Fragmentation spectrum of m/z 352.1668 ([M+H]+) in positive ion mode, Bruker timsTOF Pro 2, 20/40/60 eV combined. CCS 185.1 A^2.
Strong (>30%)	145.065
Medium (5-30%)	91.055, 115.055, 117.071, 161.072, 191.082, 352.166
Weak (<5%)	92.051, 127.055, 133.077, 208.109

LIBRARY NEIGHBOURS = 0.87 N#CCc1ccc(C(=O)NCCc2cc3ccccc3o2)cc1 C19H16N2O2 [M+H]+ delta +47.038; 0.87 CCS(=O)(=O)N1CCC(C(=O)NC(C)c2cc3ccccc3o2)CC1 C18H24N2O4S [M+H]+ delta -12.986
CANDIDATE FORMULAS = C20H21N3O3 (+3.5 ppm), C12H26ClN7OS (-3.7 ppm), C14H22N7O2P (+6.4 ppm), C15H21F4N3O2 (+7.2 ppm); 50 CHNOPSFCl formulas within 10 ppm
FORMULA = C20H21N3O3
FRAGMENTS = 191.082 C10H11N2O2+, 161.072 C9H9N2O+, 145.065 C10H9O+, 117.071 C9H9+, 115.055 C9H7+
GROUPS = amide, benzene ring, pyridine, morpholine, furan
SMILES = CC(NC(=O)c1cccnc1N1CCOCC1)c1cc2ccccc2o1
NAME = N-[1-(1-benzofuran-2-yl)ethyl]-2-(morpholin-4-yl)pyridine-3-carboxamide
